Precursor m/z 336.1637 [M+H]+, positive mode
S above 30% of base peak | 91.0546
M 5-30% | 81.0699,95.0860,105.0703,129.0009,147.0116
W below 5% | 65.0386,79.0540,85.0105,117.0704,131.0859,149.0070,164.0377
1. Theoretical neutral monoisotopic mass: 335.1555
2. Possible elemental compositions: C18H25NO3S (+2.7 ppm), C14H24F2N3O2P (-3.0 ppm), C14H25NO8 (-4.8 ppm), C11H22FN7O2S (+7.3 ppm); 34 CHNOPSFCl formulas within 10 ppm
3. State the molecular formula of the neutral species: C18H25NO3S
4. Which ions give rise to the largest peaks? 147.0116 C5H7O3S+, 129.0009 C5H5O2S+, 105.0703 C8H9+, 95.0860 C7H11+, 91.0546 C7H7+
5. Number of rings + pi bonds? 7
6. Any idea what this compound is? N-(2-benzylcyclohexyl)-1,1-dioxo-1lambda6-thiolane-3-carboxamide
7. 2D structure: O=C(NC1CCCCC1Cc1ccccc1)C1CCS(=O)(=O)C1
8. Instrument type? Bruker timsTOF Pro 2
9. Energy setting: 40 eV
10. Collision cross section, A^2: 176.9
